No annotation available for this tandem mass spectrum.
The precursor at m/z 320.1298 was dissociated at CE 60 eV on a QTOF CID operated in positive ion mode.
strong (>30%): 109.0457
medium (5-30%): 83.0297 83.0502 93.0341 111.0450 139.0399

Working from [M+H]+: M = 320.1298 - 1.0073 = 319.1225 Da.
Taking C17H18FNO4 from the 45 candidates at 10 ppm (+1.7 ppm error, RDBE 9).
Going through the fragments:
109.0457 C7H6F+, loss of C10H13NO4; fluorobenzyl
83.0502 C5H7O+, loss of C12H12FNO3
Each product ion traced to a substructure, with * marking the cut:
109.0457 *Cc1cccc(F)c1
83.0502 *c1cc(C)c(*)o1
The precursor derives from 5-({2-[(3-fluorophenyl)methyl]propanamido}methyl)-3-methylfuran-2-carboxylic acid (C17H18FNO4), SMILES Cc1cc(CNC(=O)C(C)Cc2cccc(F)c2)oc1C(=O)O.
